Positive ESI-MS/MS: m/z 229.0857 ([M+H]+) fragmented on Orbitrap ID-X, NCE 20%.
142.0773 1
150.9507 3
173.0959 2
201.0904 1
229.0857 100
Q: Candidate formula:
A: C14H12O3
Q: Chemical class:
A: Phenylpropanoids and polyketides > Coumarins and derivatives > Furanocoumarins
Q: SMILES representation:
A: Cc1cc2cc3c(C)cc(=O)oc3c(C)c2o1
Q: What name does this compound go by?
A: trioxsalen
Q: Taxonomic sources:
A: Apium graveolens
